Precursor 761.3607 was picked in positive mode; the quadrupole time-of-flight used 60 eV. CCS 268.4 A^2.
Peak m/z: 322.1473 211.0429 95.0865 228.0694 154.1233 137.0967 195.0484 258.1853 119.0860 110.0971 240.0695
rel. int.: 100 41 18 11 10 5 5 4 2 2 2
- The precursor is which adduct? [2M+H]+
- Calc. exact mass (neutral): 380.1770
- Give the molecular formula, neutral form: C19H28N2O4S
- Molecular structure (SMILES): CC1(C)Cc2cccc(S(=O)(=O)NC(CC(N)=O)C3CCCCC3)c2O1
